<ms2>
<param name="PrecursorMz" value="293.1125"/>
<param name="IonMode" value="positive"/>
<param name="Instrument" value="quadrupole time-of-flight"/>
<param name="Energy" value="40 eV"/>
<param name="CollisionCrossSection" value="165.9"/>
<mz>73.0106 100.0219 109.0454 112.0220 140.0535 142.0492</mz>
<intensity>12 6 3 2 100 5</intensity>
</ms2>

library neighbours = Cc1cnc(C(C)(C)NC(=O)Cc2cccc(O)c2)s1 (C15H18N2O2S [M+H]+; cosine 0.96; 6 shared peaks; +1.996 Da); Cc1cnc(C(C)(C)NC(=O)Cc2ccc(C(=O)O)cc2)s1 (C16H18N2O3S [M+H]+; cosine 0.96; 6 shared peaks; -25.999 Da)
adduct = [M+H]+
neutral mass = 292.1046
formula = C15H17FN2OS
fragments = 100.0219 C4H6NS+
groups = amide, benzene ring, thiazole, aryl fluoride
smiles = Cc1cnc(C(C)(C)NC(=O)Cc2ccc(F)cc2)s1
